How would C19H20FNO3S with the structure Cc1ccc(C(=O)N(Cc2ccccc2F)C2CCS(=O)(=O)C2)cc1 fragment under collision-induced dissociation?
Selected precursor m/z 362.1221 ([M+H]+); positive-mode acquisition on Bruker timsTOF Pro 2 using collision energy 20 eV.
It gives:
>30% at m/z 119.0496 [C8H7O+].
5-30% at m/z 109.0453 [C7H6F+].
<5% at m/z 91.0547 [C7H7+], 362.1240 [C19H21FNO3S+].
Ion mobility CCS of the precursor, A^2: 180.9
